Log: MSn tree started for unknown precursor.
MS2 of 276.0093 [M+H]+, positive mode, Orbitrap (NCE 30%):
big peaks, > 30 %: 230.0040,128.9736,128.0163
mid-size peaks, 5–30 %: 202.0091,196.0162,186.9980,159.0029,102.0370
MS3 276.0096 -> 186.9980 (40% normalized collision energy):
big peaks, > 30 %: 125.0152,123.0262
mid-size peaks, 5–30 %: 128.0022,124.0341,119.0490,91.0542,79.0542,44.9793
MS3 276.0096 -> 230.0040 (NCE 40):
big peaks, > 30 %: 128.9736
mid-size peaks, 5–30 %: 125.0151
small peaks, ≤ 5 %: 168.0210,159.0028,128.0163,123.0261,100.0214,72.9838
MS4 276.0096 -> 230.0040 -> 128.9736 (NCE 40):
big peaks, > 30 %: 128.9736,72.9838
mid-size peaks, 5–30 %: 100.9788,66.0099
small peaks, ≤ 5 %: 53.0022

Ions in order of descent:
C10H11ClNO4S+ -(CH2O2)-> C9H9ClNO2S+ -(C4H7NS)-> C5H2ClO2+
FORMULA: C10H10ClNO4S
SMILES: O=C(NC1(C(=O)O)CCSC1)c1ccc(Cl)o1
